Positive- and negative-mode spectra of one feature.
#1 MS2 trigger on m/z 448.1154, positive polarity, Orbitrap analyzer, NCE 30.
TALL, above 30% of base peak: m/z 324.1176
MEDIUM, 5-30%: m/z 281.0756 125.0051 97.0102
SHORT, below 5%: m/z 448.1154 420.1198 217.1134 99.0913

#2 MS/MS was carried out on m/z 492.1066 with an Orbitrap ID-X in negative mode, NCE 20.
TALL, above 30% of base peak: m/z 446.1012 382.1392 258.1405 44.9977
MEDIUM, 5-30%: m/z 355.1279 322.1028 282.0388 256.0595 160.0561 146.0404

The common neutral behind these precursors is 447.1081 from 448.1154 as [M+H]+, 447.1084 from 492.1066 as [M+HCOO]-.
{"formula": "C21H22FN3O3S2", "fragments": "from the [M+H]+ precursor, 324.1176 C15H19FN3O2S+; 281.0756 C13H14FN2O2S+; 125.0051 C6H5OS+; 99.0913 C5H11N2+; 97.0102 C5H5S+", "smiles": "O=S1(=O)N=C(N2CCCN(C(=O)Cc3ccsc3)CC2)C(C)=C1c1ccc(F)cc1", "name": "1-{4-[5-(4-FLUOROPHENYL)-4-METHYL-1,1-DIOXIDO-3-ISOTHIAZOLYL]-1,4-DIAZEPAN-1-YL}-2-(3-THIENYL)ETHANONE"}
